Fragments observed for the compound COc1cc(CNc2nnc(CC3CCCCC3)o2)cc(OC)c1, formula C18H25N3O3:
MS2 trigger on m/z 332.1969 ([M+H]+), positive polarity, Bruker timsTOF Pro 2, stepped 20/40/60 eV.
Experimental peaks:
    332.1987,841
    151.0759,1000
    136.0524,21
    121.0655,101
    108.0575,32
    91.0548,130
    78.0463,27
    77.0389,77
